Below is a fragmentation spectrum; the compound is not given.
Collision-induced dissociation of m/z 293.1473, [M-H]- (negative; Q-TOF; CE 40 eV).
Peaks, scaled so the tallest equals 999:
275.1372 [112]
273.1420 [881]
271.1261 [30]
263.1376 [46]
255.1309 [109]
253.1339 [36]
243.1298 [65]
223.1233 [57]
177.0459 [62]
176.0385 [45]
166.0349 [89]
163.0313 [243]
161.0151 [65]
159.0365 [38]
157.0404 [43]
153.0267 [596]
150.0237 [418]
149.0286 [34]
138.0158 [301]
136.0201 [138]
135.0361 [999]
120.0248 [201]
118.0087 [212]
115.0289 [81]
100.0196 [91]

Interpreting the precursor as [M-H]- gives M = 293.1473 + 1.0073, i.e. 294.1546 Da.
Candidates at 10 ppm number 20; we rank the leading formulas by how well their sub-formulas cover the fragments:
C16H20F2N2O +0.7 ppm, 96%
C16H23FN2S -6.9 ppm, 52%
C19H19FN2 +4.6 ppm, 47%
For C16H20F2N2O, m/z 153.0267 corresponds to C7H3F2N2-; C16H23FN2S offers no such fragment.
Fragment-based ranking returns C16H20F2N2O; error = +0.7 ppm, RDBE = 7.
The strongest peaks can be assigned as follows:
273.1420 C16H18FN2O-, loss of hydrogen fluoride (FH)
153.0267 C7H3F2N2-, loss of C9H16O
138.0158 C7H2F2N-, loss of C9H17NO
135.0361 C7H4FN2-, loss of C9H15FO
118.0087 C7HFN-, loss of C9H18FNO
Here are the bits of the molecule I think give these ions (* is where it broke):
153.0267 *Nc1c(F)cc(C#N)cc1F
138.0158 *c1c(F)cc(C#N)cc1F
All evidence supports C16H20F2N2O with the connectivity C1CCCCC1(CCO)CNc1c(F)cc(C#N)cc1F.
